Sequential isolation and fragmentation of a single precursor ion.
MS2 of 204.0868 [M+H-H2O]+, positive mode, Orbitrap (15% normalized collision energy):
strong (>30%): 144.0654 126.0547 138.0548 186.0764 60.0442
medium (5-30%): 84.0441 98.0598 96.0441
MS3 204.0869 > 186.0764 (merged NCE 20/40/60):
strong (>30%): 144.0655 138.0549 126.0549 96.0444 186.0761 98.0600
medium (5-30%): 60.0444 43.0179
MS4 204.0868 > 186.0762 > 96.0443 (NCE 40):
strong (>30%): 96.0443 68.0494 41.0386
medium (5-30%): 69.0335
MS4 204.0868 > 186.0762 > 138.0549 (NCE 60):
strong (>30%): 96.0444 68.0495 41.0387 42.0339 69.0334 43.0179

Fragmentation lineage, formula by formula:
C8H14NO5+ -(H2O)-> C8H12NO4+ -(C3H6O3)-> C5H6NO+
C8H14NO5+ -(H2O)-> C8H12NO4+ -(CH4O2)-> C7H8NO2+
Formula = C8H15NO6
Class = Organooxygen compounds / Carbohydrates and carbohydrate conjugates
Np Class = Carbohydrates / Aminosugars and aminoglycosides / Aminosugars
Smiles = CC(=O)NC1C(O)OC(CO)C(O)C1O
